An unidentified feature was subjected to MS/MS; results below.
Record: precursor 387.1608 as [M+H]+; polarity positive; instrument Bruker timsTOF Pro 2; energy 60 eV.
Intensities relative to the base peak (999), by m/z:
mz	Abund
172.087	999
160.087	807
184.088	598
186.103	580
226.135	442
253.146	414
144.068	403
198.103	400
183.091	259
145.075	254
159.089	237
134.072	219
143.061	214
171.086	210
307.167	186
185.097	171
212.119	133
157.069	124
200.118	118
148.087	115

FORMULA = C18H22N6O2S
SMILES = Cc1ccc2ncnc(N3CCCC(c4n[nH]cc4NS(C)(=O)=O)C3)c2c1
NAME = N-{3-[1-(6-methylquinazolin-4-yl)piperidin-3-yl]-1H-pyrazol-4-yl}methanesulfonamide
